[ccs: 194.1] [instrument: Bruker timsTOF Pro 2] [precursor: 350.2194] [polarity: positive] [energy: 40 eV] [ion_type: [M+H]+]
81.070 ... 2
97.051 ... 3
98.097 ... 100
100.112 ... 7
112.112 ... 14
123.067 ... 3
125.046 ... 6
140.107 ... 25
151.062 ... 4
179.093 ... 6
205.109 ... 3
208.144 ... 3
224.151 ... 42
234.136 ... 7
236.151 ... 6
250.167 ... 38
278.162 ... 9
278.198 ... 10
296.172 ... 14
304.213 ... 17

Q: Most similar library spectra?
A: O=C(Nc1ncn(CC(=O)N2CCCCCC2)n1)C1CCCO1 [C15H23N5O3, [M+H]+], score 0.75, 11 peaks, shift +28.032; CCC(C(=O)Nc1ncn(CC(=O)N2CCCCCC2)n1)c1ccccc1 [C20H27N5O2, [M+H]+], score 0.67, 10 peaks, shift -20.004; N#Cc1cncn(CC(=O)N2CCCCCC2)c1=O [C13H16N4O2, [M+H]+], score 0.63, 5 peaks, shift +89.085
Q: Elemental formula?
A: C17H27N5O3
Q: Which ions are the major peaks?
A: 304.213 C16H26N5O+, 296.172 C13H22N5O3+, 278.198 C14H24N5O+, 250.167 C12H20N5O+, 224.151 C10H18N5O+, 140.107 C8H14NO+, 112.112 C7H14N+, 98.097 C6H12N+
Q: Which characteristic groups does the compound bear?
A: amide
Q: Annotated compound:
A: N-{1-[2-(azepan-1-yl)-2-oxoethyl]-1H-1,2,4-triazol-3-yl}-2-(cyclopropylmethoxy)propanamide
Q: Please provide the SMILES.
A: CC(OCC1CC1)C(=O)Nc1ncn(CC(=O)N2CCCCCC2)n1
